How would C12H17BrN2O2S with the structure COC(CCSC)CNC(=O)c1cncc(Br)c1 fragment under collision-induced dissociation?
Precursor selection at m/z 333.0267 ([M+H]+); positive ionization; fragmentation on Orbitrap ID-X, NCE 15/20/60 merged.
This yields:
intense: m/z 155.944 [C5H3BrN+],173.955,183.939 [C6H3BrNO+],252.997 [C10H10BrN2O+],301.000 [C11H14BrN2OS+]
moderate: m/z 55.054 [C4H7+],61.010 [C2H5S+],70.065 [C4H8N+],101.042 [C5H9S+],119.052 [C5H11OS+],333.026 [C12H18BrN2O2S+]
